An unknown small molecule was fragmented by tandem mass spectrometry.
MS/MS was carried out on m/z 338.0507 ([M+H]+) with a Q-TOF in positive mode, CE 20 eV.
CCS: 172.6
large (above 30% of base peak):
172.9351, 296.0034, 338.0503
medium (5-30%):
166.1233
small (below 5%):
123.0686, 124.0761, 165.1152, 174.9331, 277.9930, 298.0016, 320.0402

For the [M+H]+ case the neutral comes to 338.0507 - 1.0073 = 337.0434 Da.
The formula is C14H16BrN3O2 (+2.5 ppm, RDBE 8).
Top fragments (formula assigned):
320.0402 C14H15BrN3O+, loss of water (H2O)
296.0034 C11H11BrN3O2+, loss of propene (C3H6)
277.9930 C11H9BrN3O+, loss of C3H8O
172.9351 C4H2BrN2O+, loss of C10H15NO
166.1233 C10H16NO+, loss of C4HBrN2O
165.1152 C10H15NO+, loss of C4H2BrN2O
124.0761 C7H10NO+, loss of C7H7BrN2O
Matched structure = 4-bromo-N-[2-methyl-4-(propan-2-yloxy)phenyl]-1H-pyrazole-5-carboxamide, C14H16BrN3O2, c1c(OC(C)C)ccc(NC(=O)c2[nH]ncc2Br)c1C
